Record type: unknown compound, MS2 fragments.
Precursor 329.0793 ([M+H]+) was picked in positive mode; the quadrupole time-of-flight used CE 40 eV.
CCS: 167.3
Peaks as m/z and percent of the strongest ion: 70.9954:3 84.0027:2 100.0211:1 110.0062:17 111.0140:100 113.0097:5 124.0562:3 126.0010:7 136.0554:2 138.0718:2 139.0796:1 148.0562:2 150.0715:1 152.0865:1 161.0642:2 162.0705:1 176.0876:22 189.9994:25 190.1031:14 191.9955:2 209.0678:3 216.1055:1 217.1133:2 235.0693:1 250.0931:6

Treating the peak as [M+H]+ leaves a neutral of 329.0793 - 1.0073 = 328.0720 Da.
My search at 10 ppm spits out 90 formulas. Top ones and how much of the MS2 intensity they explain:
C8H17ClN6O4S -0.1 ppm, 99%
C12H11F3N6S +0.7 ppm, 97%
C14H17FN2O2S2 +1.4 ppm, 100%
C10H13F4N4O2P +2.4 ppm, 98%
C9H12F4N6OS -2.8 ppm, 100%
Product-ion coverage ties C14H17FN2O2S2 with C9H12F4N6OS; formula assigned as C14H17FN2O2S2 (+1.4 ppm, RDBE 7).
What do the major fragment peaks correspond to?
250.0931 C13H15FN2S+, loss of CH3O2S
189.9994 C6H8NO2S2+, loss of C8H10FN
111.0140 C5H5NS+, loss of C9H13FNO2S
110.0062 C5H4NS+, loss of C9H14FNO2S
Match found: C14H17FN2O2S2 / CCN(Cc1csc(CS(C)(=O)=O)n1)c1cccc(F)c1
